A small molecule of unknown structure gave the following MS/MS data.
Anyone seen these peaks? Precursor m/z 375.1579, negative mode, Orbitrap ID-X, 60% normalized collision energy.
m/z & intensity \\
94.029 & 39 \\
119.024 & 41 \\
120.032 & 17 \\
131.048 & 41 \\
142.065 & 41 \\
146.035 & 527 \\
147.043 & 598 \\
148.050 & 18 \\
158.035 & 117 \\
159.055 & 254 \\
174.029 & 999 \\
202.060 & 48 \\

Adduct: [M-H]-
Formula: C20H20N6O2
Groups: amide, methoxy, benzene ring, indole
Smiles: c1cc(NC(=O)CCCc2c[nH]c3ccccc23)cc(-n2cnnn2)c1OC
